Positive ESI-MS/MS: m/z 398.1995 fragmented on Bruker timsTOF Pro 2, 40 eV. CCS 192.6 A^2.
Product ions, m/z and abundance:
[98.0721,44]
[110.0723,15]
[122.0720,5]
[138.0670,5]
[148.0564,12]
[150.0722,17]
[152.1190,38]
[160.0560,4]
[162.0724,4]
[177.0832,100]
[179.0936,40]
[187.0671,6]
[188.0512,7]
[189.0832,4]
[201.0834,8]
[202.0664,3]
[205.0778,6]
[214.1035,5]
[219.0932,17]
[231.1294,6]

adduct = [M+H]+
candidate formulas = C10H27ClF3N9O2 (-1.5 ppm), C21H24FN5O2 (+2.1 ppm), C17H35NO5S2 (-8.7 ppm), C13H25F2N7O5 (+9.3 ppm); 69 CHNOPSFCl formulas within 10 ppm
formula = C21H24FN5O2
fragments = 219.0932 C12H12FN2O+, 177.0832 C10H10FN2+, 150.0722 C9H9FN+, 148.0564 C9H7FN+, 98.0721 C4H8N3+
smiles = CC(=O)NC(Cc1c[nH]c2cc(F)ccc12)C(=O)Nc1c(C)cnn1CC1CC1
name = N-[1-(cyclopropylmethyl)-4-methyl-1H-pyrazol-5-yl]-2-acetamido-3-(6-fluoro-1H-indol-3-yl)propanamide
